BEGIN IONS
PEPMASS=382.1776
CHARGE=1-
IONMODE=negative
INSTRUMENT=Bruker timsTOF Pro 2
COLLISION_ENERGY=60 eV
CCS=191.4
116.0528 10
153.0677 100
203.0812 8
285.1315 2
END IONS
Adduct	[M-H]-
Neutral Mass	383.1845
Formula	C21H25N3O4
Precursor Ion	C21H24N3O4-
Smiles	CCNC(=O)c1cccc(CNC(=O)C2CCCCN2C(=O)c2ccco2)c1
